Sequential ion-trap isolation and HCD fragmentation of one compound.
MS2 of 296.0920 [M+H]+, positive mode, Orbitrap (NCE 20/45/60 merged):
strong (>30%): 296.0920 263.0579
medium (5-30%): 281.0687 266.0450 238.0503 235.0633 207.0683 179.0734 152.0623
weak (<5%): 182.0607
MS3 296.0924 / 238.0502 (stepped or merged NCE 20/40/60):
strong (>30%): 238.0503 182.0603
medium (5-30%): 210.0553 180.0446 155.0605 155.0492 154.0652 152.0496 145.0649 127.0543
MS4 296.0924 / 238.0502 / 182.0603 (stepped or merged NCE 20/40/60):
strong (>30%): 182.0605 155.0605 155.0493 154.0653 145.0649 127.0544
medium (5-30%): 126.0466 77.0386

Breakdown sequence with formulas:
C17H14NO4+, minus C3H6O gives C14H8NO3+, minus C2O2 gives C12H8NO+
Anyone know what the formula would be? C17H13NO4. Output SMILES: COc1c(OC)c(O)c2c3c(cc4ccccc42)NC(=O)c13. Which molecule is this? Piperolactam D. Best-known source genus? Piper.
